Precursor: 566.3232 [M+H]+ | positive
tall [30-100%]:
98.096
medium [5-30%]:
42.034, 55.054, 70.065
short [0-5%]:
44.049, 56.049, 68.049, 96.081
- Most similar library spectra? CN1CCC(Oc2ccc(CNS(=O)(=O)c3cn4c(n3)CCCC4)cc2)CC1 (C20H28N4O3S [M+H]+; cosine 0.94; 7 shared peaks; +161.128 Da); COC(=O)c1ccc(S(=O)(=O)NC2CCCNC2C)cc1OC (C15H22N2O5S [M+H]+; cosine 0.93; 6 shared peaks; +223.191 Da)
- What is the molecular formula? C33H39N7O2
- Which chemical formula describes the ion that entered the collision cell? C33H40N7O2+
- Which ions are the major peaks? 98.096 C6H12N+, 70.065 C4H8N+, 68.049 C4H6N+, 56.049 C3H6N+, 55.054 C4H7+, 42.034 C2H4N+
- Is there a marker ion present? 70.065 = pyrrolinium (proline/pyrrolidine immonium)
- Substructure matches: amide, tertiary amine, aniline nitrogen, nitrile, benzene ring, piperazine, pyrrolidine
- Proposed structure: C=CC(=O)N1CCN(c2nc(OCC3CCCN3C)nc3c2CCN(c2cccc4cccc(C)c24)C3)CC1CC#N
- Instrument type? Orbitrap ID-X, MSn scans merged into one pseudo-MS2
- Energy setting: NCE 15/20/40/60 merged
